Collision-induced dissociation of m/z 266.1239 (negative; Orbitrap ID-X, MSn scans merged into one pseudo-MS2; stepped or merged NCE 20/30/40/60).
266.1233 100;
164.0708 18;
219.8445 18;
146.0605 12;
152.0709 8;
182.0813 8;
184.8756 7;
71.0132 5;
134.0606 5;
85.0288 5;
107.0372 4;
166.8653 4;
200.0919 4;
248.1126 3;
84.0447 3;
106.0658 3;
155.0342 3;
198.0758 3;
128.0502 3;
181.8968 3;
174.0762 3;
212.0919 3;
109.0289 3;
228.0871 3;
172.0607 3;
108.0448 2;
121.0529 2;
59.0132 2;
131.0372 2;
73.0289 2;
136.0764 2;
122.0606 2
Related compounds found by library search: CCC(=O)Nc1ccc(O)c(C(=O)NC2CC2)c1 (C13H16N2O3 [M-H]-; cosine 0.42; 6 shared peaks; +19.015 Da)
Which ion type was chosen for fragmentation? [M-H]-
What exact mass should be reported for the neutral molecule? 267.1318
So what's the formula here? C10H21NO7
IHD? 1
Identify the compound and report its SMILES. OCC(CO)NC1CC(O)(CO)C(O)C(O)C1O
Compound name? voglibose
